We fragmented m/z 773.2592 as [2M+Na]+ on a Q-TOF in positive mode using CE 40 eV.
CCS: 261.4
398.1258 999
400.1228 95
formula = C19H22ClN3O3
